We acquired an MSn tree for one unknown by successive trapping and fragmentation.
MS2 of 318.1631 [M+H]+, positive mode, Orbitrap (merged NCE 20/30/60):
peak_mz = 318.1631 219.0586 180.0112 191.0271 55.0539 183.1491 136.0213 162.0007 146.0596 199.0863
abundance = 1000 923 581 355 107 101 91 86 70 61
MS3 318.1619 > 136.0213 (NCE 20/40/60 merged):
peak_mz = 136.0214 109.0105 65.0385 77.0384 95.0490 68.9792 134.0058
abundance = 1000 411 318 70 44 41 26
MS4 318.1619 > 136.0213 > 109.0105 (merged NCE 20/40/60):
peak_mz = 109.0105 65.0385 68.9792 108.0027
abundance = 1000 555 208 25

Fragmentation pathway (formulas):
C17H24N3OS+ -(C10H18N2O)-> C7H6NS+ -(CHN)-> C6H5S+
Formula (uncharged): C17H23N3OS
Name: N-[3-(cyclohexylamino)propyl]-1,3-benzothiazole-2-carboxamide
Annotation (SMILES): O=C(NCCCNC1CCCCC1)c1nc2ccccc2s1
